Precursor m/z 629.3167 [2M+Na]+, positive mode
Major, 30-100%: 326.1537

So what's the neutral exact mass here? 303.1635. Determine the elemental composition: C18H22FNO2. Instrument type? Bruker timsTOF Pro 2. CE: 20/40/60 eV combined. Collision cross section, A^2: 252.0.
